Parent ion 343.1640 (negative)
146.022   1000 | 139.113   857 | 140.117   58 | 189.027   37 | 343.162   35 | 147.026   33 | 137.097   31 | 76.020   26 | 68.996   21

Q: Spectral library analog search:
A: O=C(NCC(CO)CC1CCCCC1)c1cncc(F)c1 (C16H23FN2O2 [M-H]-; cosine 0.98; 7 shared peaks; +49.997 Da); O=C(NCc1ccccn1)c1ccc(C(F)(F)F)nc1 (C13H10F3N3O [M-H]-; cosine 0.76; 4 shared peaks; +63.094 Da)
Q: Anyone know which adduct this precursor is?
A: [M-H]-
Q: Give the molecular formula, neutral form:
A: C17H23F3N2O2
Q: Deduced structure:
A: O=C(NCC(CO)CC1CCCCC1)c1ccc(C(F)(F)F)nc1
Q: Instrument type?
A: Bruker timsTOF Pro 2
Q: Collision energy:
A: 40 eV
Q: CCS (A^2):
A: 185.5
